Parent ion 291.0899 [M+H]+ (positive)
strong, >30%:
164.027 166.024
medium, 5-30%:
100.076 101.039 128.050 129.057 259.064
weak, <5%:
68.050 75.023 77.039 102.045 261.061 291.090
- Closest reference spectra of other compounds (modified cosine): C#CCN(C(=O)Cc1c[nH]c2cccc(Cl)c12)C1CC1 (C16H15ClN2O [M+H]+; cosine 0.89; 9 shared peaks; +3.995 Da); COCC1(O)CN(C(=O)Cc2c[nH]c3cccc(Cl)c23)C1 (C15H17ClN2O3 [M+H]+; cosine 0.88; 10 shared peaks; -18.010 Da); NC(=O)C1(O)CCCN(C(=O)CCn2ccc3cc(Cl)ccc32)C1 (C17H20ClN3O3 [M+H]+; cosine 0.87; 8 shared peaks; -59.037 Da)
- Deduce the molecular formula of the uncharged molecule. C15H15ClN2O2
- Precursor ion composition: C15H16ClN2O2+
- List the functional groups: amide, methoxy, benzene ring, indole, aryl chloride, alkyne
- Name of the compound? 2-(4-chloro-1H-indol-3-yl)-N-(1-methoxybut-3-yn-2-yl)acetamide
- Propose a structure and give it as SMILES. C#CC(COC)NC(=O)Cc1c[nH]c2cccc(Cl)c12
- Which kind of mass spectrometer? Bruker timsTOF Pro 2
- Collision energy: 20/40/60 eV combined
- Collision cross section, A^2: 159.2
